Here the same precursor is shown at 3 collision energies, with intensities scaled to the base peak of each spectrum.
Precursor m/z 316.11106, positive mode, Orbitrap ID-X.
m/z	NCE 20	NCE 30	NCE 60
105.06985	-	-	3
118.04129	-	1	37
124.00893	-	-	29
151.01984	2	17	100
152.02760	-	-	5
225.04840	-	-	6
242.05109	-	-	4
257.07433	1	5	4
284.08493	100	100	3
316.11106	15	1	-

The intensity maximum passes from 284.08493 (C15H14N3OS+) at low energy to 151.01984 (C6H5N3S+) at high energy.
Question: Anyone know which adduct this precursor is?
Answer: [M+H]+
Question: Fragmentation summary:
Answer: 284.08493 C15H14N3OS+, 151.01984 C6H5N3S+, 118.04129 C8H6O+
Question: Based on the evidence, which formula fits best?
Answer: C16H17N3O2S
Question: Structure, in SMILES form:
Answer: COc1ccccc1C(CNc1ncnc2ccsc12)OC
Question: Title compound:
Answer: N-[2-Methoxy-2-(2-methoxyphenyl)ethyl]thieno[3,2-d]pyrimidin-4-amine
